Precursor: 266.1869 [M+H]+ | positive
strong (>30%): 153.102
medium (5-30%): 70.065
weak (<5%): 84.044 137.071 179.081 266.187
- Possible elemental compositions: C11H24FN3O3 (-2.1 ppm), C14H23N3O2 (+2.2 ppm), C13H28ClNO2 (-4.7 ppm); 5 CHNOPSFCl formulas within 5 ppm
- So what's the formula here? C14H23N3O2
- Fragment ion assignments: 179.081 C9H11N2O2+, 153.102 C8H13N2O+, 70.065 C4H8N+
- Please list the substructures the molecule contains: urea; pyrrolidine
- Putative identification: 2-(5-METHYL-1,2-OXAZOL-3-YL)-N-(3-METHYLBUTYL)PYRROLIDINE-1-CARBOXAMIDE
- Give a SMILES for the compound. Cc1cc(C2CCCN2C(=O)NCCC(C)C)no1
- Instrument: Orbitrap ID-X
- Collision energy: NCE 20%
